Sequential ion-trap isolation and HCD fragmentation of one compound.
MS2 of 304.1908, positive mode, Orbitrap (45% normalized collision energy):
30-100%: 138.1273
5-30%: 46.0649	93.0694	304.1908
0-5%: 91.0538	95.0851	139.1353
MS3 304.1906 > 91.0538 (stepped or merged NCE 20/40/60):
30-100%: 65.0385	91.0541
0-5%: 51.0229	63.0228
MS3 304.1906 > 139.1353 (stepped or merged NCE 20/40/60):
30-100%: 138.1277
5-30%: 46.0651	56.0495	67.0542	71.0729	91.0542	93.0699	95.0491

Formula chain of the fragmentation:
C18H26NO3+ -(C11H19NO3)-> C7H7+
C18H26NO3+ -(C9H9O3)-> C9H17N+
- Ion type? [M]+
- Composition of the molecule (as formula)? C18H26NO3+
- Annotation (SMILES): C[N+]1(C)C2CCC1CC(OC(=O)C(CO)c1ccccc1)C2
- What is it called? Methylatropine
